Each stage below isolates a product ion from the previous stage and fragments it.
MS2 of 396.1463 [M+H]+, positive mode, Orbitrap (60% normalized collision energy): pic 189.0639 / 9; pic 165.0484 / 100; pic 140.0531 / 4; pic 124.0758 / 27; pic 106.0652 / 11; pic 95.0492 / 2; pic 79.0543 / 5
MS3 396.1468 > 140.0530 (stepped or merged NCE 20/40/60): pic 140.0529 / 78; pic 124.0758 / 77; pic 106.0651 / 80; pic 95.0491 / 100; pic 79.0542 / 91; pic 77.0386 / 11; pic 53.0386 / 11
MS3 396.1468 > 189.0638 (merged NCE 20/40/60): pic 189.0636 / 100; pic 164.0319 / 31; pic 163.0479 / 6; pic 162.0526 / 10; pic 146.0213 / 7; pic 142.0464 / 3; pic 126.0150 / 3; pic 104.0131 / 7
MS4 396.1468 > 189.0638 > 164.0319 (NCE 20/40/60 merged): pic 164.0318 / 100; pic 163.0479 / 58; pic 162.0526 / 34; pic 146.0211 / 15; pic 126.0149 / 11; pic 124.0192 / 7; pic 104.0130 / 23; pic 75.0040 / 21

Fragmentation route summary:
C18H21F3N5S+ -(C10H13N3S)-> C8H8F3N2+
1. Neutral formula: C18H20F3N5S
2. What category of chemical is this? Diazinanes / Piperazines
3. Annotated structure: Cc1cc(C)nc(NC(=S)N2CCN(c3ccc(C(F)(F)F)cn3)CC2)c1
